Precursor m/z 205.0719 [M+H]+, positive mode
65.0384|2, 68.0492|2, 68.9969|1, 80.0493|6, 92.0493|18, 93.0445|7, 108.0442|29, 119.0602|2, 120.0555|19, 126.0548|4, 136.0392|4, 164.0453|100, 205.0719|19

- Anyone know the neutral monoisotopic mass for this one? 204.0647
- Which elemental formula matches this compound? C9H8N4O2
- Main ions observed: 80.0493 C5H6N+
- Translate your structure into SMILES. Cc1nn(-c2cccnc2)nc1C(=O)O
- Compound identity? 5-methyl-2-(pyridin-3-yl)-2H-1,2,3-triazole-4-carboxylic acid
- MS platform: Orbitrap ID-X
- CE: 15% (normalized)
